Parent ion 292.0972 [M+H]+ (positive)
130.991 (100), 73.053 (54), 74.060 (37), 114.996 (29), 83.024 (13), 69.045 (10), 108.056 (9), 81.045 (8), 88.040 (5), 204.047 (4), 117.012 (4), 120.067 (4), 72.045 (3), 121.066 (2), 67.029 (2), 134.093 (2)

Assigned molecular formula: C10H17N3O5S. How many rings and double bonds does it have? 4. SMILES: COCC(NS(=O)(=O)c1cnn(C(C)C)c1)C(=O)O. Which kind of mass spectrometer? Bruker timsTOF Pro 2. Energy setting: 40 eV. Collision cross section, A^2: 166.0.
